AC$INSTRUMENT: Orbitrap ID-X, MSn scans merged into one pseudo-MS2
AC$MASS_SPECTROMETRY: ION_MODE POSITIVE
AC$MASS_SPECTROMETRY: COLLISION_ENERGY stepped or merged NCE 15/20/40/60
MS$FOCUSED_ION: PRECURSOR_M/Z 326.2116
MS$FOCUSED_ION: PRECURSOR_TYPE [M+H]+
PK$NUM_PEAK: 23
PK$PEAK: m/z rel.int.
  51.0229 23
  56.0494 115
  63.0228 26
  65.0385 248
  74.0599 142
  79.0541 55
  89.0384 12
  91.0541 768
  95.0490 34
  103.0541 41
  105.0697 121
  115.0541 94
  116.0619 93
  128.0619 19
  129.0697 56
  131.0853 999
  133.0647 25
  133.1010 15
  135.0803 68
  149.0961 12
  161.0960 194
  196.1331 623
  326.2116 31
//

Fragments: 196.1331 C11H18NO2+; 161.0960 C11H13O+; 131.0853 C10H11+; 91.0541 C7H7+; 65.0385 C5H5+
Formula: C21H27NO2
Smiles: CCc1ccccc1OCC(O)CNC1CCCc2ccccc21
